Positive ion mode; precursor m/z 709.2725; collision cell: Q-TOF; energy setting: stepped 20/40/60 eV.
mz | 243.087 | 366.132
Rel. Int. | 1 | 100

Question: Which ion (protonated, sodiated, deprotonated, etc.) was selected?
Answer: [2M+Na]+
Question: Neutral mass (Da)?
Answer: 343.1420
Question: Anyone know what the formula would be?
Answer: C19H21NO5
